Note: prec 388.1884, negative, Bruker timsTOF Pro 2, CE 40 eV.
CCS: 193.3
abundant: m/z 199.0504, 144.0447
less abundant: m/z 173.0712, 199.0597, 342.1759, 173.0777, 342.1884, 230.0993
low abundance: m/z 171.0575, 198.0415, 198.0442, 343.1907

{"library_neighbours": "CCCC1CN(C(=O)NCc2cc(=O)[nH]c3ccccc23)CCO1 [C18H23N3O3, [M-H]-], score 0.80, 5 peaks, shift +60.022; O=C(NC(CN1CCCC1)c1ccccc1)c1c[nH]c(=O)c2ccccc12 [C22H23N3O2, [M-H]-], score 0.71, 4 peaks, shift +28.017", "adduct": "[M+HCOO]-", "candidate_formulas": "C19H25N3O3 (+1.8 ppm), C17H30NO4P (-3.1 ppm), C17H22FN7 (-5.5 ppm), C19H25F4N (-6.2 ppm); 39 CHNOPSFCl formulas within 10 ppm", "formula": "C19H25N3O3", "fragments": "343.1907 C19H25N3O3-; 199.0504 C11H7N2O2-; 198.0442 C11H6N2O2-; 173.0712 C10H9N2O-; 171.0575 C10H7N2O-; 144.0447 C9H6NO-", "smiles": "CN(CC1CCCCC1O)C(=O)NCc1cc(=O)[nH]c2ccccc12"}
